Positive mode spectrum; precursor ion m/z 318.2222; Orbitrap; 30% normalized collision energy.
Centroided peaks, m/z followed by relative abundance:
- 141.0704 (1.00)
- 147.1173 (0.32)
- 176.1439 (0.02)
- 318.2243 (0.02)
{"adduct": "[M+H]+", "neutral_mass": "317.2143", "formula": "C23H27N", "smiles": "CN(Cc1ccc(C(C)(C)C)cc1)Cc1cccc2ccccc12", "name": "butenafine"}
